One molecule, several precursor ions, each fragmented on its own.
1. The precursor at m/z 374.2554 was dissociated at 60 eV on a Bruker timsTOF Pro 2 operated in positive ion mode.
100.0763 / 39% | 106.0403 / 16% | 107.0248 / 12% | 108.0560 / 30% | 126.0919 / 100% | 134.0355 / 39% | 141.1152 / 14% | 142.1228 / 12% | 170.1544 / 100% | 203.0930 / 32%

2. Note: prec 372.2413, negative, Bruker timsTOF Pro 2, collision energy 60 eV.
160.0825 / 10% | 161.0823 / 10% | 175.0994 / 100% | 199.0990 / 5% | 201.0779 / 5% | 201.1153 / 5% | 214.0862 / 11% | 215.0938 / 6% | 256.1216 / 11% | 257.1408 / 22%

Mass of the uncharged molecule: 373.2481 from 374.2554 as [M+H]+, 373.2486 from 372.2413 as [M-H]-.
Which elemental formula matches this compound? C20H31N5O2. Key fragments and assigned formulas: from the [M+H]+ precursor, 203.0930 C10H11N4O+; 170.1544 C10H20NO+; 142.1228 C8H16NO+; 126.0919 C7H12NO+; 100.0763 C5H10NO+. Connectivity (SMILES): C1COCCN1C(C(=O)Nc1ccc2nnc(C(C)C)n2c1)C(CC)CC.
